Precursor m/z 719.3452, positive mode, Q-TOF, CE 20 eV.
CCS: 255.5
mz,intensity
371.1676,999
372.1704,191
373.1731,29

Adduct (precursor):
[2M+Na]+
Monoisotopic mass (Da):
348.1773
State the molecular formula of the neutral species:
C15H23F3N4O2
